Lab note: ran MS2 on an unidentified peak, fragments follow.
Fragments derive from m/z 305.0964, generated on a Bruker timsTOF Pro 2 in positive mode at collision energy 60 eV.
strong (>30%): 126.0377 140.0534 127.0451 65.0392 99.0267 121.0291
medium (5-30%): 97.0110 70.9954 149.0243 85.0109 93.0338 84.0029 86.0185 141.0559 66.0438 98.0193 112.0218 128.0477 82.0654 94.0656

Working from [M+H]+: M = 305.0964 - 1.0073 = 304.0891 Da.
Taking C15H16N2O3S from the 60 candidates at 10 ppm (+3.2 ppm error, RDBE 9).
What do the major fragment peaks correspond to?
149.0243 C8H5O3+, loss of C7H12N2S
140.0534 C7H10NS+, loss of C8H7NO3
127.0451 C6H9NS+, loss of C9H8NO3
126.0377 C6H8NS+, loss of C9H9NO3
121.0291 C7H5O2+, loss of C8H12N2OS
112.0218 C5H6NS+, loss of C10H11NO3
97.0110 C5H5S+, loss of C10H12N2O3
94.0656 C6H8N+, loss of C9H9NO3S
93.0338 C6H5O+, loss of C9H12N2O2S
Explained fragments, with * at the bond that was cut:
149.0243 *C(=O)c1cccc(C(=O)O)c1
140.0534 *CCc1sc(C)nc1C
127.0451 *Cc1sc(C)nc1C
126.0377 *Cc1sc(C)nc1C
Verdict: N(CCc1sc(C)nc1C)C(=O)c1cccc(C(=O)O)c1 (formula C15H16N2O3S).
